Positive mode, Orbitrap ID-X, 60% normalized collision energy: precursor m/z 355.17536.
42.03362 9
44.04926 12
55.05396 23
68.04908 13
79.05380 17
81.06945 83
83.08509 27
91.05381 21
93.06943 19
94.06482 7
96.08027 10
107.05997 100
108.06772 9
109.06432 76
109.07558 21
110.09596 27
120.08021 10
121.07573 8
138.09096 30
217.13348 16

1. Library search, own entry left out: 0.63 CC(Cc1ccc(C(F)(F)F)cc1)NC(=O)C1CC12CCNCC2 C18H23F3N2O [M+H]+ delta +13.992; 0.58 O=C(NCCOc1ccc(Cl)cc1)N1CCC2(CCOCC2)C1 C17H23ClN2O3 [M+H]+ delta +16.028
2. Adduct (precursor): [M+H]+
3. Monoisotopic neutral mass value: 354.1692
4. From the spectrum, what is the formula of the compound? C19H22N4O3
5. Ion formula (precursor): C19H23N4O3+
6. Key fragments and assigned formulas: 138.09096 C8H12NO+, 109.06432 C7H9O+, 107.05997 C6H7N2+, 83.08509 C6H11+, 81.06945 C6H9+
7. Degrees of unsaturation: 11
8. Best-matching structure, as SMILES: Cc1oncc1C(=O)Nc1ccc(NC(=O)C2CC23CCNCC3)cc1
